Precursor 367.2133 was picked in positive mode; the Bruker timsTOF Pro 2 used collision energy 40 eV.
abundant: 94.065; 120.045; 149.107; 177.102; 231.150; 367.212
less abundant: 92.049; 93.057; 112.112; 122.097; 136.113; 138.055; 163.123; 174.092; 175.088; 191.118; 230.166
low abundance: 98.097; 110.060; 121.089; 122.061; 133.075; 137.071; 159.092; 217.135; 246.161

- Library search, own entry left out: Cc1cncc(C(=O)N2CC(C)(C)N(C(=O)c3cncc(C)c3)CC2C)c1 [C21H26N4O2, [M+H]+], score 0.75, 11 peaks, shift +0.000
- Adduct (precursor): [M+H]+
- Formulas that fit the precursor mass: C21H26N4O2 (+1.2 ppm), C14H23FN10O (+5.4 ppm), C11H30N10S2 (-9.9 ppm); 42 CHNOPSFCl formulas within 10 ppm
- What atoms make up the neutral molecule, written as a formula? C21H26N4O2
- Label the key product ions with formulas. 231.150 C14H19N2O+, 191.118 C11H15N2O+, 177.102 C10H13N2O+, 149.107 C9H13N2+, 120.045 C7H6NO+, 94.065 C6H8N+, 93.057 C6H7N+, 92.049 C6H6N+
- Which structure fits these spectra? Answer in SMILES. Cc1cc(C(=O)N2CC(C)(C)N(C(=O)c3ccnc(C)c3)CC2C)ccn1
